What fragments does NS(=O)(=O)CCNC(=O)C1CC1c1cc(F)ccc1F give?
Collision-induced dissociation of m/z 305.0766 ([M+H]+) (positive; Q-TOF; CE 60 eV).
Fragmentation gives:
# + 0-5%
101.0201
# ++ 5-30%
107.0289 [C7H4F+]	151.0358 [C9H5F2+]	153.0513 [C9H7F2+]
# +++ 30-100%
127.0358 [C7H5F2+]	133.0452 [C9H6F+]
CCS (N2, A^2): 165.8
